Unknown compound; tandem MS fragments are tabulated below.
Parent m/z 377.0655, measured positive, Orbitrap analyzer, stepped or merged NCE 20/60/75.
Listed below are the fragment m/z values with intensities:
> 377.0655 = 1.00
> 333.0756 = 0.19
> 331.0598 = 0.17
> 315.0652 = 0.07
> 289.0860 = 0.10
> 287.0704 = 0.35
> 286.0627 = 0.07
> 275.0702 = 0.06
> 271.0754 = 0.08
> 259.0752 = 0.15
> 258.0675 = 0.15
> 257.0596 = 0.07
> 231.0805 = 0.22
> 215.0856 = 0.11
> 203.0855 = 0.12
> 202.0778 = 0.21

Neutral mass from [M+H]+: 377.0655 - 1.0073 = 376.0582 Da.
5 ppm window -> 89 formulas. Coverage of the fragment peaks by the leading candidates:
C21H12O7 -0.2 ppm, 100%
C13H13F5O7 +0.2 ppm, 100%
C12H14FN4O7P -0.5 ppm, 100%
C11H10F2N6O7 +0.9 ppm, 100%
Equal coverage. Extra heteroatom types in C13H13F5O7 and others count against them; C21H12O7 stands (-0.2 ppm, RDBE 16).
Here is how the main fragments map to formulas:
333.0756 C20H13O5+, loss of carbon dioxide (CO2)
331.0598 C20H11O5+, loss of formic acid (or H2O + CO) (CH2O2)
287.0704 C19H11O3+, loss of C2H2O4
259.0752 C18H11O2+, loss of C3H2O5
258.0675 C18H10O2+, loss of C3H3O5
Fragment-to-structure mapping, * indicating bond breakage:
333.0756 *c1ccc2c(c1)C1(OC2=O)c2ccc(O)cc2Oc2cc(O)ccc21
331.0598 *c1ccc2c(c1)C1(OC2=O)c2ccc(O)cc2Oc2cc(O)ccc21
Top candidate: 6-Carboxyfluorescein, C21H12O7, SMILES O=C(O)c1ccc2c(c1)C1(OC2=O)c2ccc(O)cc2Oc2cc(O)ccc21
Assign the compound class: 1-benzopyrans
